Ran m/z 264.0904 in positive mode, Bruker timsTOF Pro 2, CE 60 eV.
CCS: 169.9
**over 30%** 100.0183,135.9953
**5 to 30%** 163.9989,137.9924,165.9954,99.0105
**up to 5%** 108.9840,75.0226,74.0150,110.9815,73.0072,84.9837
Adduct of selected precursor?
[M+H]+
Monoisotopic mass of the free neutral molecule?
263.0825
What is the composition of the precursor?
C13H15ClN3O+
Determine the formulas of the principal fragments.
135.9953 C7H3ClN+, 108.9840 C6H2Cl+, 100.0183 C7H2N+, 99.0105 C7HN+
Q: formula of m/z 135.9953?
C7H3ClN+
Going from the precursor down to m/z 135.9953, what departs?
C6H12N2O
Which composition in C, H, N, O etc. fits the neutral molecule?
C13H14ClN3O
Ring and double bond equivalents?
8
Notes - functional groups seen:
amide; tertiary amine; nitrile; benzene ring; piperazine; aryl chloride
What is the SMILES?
CN1CCN(C(=O)c2ccc(Cl)c(C#N)c2)CC1
Common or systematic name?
2-chloro-5-(4-methylpiperazine-1-carbonyl)benzonitrile
